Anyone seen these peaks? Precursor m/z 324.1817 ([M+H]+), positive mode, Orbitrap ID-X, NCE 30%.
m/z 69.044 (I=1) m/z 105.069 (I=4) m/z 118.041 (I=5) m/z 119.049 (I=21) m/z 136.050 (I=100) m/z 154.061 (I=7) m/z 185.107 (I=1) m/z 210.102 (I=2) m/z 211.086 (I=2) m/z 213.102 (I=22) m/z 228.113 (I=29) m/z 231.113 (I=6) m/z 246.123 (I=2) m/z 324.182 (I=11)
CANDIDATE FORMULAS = C18H21N5O (-0.6 ppm), C18H29NS2 (+0.9 ppm), C10H25N7O3S (+1.4 ppm), C10H23ClFN9 (-1.5 ppm), C13H21F4N5 (+3.5 ppm); 11 CHNOPSFCl formulas within 5 ppm
FORMULA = C18H21N5O
FRAGMENTS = 228.113 C13H14N3O+, 213.102 C13H13N2O+, 136.050 C6H6N3O+, 119.049 C8H7O+
SMILES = Cc1cc(C)n(Cc2cccc(C(=O)Nc3c(C)n[nH]c3C)c2)n1
